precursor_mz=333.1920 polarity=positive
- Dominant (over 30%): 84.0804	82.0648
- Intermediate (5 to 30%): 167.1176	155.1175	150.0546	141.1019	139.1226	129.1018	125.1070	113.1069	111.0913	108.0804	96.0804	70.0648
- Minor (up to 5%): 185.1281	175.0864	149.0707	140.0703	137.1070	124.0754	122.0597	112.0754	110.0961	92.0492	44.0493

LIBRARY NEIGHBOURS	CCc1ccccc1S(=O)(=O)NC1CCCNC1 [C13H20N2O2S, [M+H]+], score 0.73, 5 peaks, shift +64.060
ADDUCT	[M+H]+
NEUTRAL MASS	332.1848
CANDIDATE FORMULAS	C17H24N4O3 (-0.4 ppm), C10H24N10OS (-2.4 ppm), C16H28O7 (+3.7 ppm), C10H21FN10O2 (+4.3 ppm); 15 CHNOPSFCl formulas within 5 ppm
FORMULA	C17H24N4O3
FRAGMENTS	167.1176 C9H15N2O+, 84.0804 C5H10N+, 82.0648 C5H8N+
DIAGNOSTIC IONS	84.0804 = tetrahydropyridinium (piperidine type)
SMILES	COc1cncc(C(=O)NC2CN(C3CCCN(C)C3=O)C2)c1C
INSTRUMENT	Orbitrap ID-X
COLLISION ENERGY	NCE 45%
